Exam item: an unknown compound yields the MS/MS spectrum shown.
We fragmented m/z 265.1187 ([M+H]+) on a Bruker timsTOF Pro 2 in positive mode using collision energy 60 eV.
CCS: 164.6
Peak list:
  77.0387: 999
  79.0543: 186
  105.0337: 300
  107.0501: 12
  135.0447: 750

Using [M+H]+, the arithmetic 265.1187 - 1.0073 gives 264.1114 Da for M.
Searched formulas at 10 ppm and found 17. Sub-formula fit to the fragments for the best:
C13H16N2O4 +1.6 ppm, 100%
C14H12N6 -3.5 ppm, 66%
C16H15F3 -4.4 ppm, 53%
C7H17N6O3P +5.5 ppm, 87%
C11H13FN6O -7.8 ppm, 100%
Tie-break: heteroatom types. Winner C13H16N2O4 (+1.6 ppm, RDBE 7); runner-up C11H13FN6O needs more element kinds.
MS2 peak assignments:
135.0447 C8H7O2+, loss of C5H10N2O2; methylenedioxybenzyl or methoxybenzoyl
105.0337 C7H5O+, loss of C6H12N2O3
79.0543 C6H7+, loss of C7H10N2O4
77.0387 C6H5+, loss of C7H12N2O4; phenyl
Fragment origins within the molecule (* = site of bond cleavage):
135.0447 *Cc1ccc2c(c1)OCO2
Hence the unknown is O=C(NCc1ccc2c(c1)OCO2)C1CNCCO1, corresponding to C13H16N2O4.
